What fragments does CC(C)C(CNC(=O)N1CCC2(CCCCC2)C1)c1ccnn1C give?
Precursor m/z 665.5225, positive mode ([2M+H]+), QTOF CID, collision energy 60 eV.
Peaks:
[81.0717,2] [95.0588,5] [123.1180,4] [138.1301,3] [140.1451,13] [166.1231,100] [194.1275,6] [333.2634,45]
